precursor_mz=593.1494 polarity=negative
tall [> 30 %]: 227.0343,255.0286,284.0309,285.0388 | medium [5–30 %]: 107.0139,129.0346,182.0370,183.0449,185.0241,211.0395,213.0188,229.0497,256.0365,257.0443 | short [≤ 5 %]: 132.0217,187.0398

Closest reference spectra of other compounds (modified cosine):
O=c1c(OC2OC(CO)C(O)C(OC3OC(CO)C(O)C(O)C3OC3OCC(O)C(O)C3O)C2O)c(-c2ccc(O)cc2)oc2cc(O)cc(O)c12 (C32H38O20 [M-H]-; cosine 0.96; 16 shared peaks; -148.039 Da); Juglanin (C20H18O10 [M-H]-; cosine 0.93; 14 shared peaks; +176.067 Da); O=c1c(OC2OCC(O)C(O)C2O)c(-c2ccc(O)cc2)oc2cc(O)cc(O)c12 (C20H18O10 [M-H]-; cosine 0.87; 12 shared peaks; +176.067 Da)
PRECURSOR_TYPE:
[M-H]-
Monoisotopic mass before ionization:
594.1585
Which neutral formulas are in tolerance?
C25H29ClF2N8OS2 (+0.7 ppm), C27H30O15 (-3.0 ppm), C19H31ClF4N8O3S2 (-3.1 ppm); 452 CHNOPSFCl formulas within 5 ppm
Give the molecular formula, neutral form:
C27H30O15
Q: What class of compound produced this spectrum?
Flavonoid glycosides
Assign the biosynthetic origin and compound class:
Shikimates and Phenylpropanoids / Flavonoids
Molecular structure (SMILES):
CC1OC(OCC2OC(Oc3c(-c4ccc(O)cc4)oc4cc(O)cc(O)c4c3=O)C(O)C(O)C2O)C(O)C(O)C1O
Has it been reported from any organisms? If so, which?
Ginkgo biloba, Camellia sinensis, Prunus avium and others
Instrument:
Orbitrap ID-X, MSn scans merged into one pseudo-MS2
Energy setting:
stepped or merged NCE 20/40/45/60
